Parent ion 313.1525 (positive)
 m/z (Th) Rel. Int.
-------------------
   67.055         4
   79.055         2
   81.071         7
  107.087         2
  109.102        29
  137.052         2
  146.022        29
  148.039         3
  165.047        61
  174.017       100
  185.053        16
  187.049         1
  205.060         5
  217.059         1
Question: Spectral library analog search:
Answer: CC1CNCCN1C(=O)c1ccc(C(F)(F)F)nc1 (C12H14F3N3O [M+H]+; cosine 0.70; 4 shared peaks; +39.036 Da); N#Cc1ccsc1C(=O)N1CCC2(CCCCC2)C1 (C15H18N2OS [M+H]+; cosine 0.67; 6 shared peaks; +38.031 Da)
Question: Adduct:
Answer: [M+H-H2O]+
Question: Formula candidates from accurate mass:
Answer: C16H21F3N2O2 (+0.8 ppm), C13H28ClFN2O2S (+4.2 ppm), C15H29Cl2FO2 (+8.9 ppm), C12H17F3N8 (+9.0 ppm), C14H23FN4O2S (+9.7 ppm); 45 CHNOPSFCl formulas within 10 ppm
Question: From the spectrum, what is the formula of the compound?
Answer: C16H21F3N2O2
Question: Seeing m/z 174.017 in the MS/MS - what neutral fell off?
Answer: C9H17N
Question: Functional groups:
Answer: amide, alcohol, pyridine, trifluoromethyl
Question: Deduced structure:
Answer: CN(CC1(O)CCCCCC1)C(=O)c1ccncc1C(F)(F)F
Question: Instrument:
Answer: Bruker timsTOF Pro 2
Question: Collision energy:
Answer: 40 eV
Question: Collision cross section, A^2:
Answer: 165.1
